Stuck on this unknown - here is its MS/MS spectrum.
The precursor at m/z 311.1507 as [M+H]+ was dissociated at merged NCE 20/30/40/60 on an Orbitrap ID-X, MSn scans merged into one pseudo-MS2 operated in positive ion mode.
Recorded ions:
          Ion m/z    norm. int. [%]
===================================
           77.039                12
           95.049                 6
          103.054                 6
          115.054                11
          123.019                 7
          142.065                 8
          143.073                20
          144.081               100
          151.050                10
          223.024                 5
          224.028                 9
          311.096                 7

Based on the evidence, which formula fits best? C17H18N4O2
What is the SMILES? Cc1cc2cc(CNC(=O)c3cnn4c3OCCC4)ccc2[nH]1
